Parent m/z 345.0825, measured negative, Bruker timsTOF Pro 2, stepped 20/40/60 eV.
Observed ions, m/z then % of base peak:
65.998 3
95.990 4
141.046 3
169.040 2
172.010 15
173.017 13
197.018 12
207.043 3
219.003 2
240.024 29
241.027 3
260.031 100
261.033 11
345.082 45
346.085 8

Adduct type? [M-H]-. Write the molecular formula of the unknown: C16H15FN4O2S. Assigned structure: CCCNC(=O)Cc1nc2c(-c3ccccc3F)nsc2c(=O)[nH]1.
